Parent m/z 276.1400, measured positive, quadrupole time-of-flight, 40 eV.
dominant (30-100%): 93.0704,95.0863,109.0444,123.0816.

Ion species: [M+H-H2O]+
Which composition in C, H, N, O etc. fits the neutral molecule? C16H20FNO3
Compound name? 2-[2-(4-fluorophenyl)acetamido]cycloheptane-1-carboxylic acid
Give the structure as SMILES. O=C(Cc1ccc(F)cc1)NC1CCCCCC1C(=O)O
